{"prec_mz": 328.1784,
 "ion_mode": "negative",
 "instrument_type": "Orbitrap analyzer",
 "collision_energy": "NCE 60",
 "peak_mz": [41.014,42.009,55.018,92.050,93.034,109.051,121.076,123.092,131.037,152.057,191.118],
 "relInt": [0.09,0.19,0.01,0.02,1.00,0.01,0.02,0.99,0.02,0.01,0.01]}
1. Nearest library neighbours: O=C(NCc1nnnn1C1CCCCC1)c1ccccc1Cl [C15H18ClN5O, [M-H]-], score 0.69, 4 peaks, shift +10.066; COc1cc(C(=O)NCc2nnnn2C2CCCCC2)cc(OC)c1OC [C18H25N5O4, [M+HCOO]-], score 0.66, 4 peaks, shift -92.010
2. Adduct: [M-H]-
3. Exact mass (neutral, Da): 329.1852
4. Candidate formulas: C17H23N5O2 (+1.5 ppm), C14H24FN5O3 (-1.9 ppm), C15H28N3O3P (-3.5 ppm); 12 CHNOPSFCl formulas within 5 ppm
5. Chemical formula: C17H23N5O2
6. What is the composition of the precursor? C17H22N5O2-
7. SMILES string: CC(Oc1ccccc1)C(=O)NCc1nnnn1C1CCCCC1
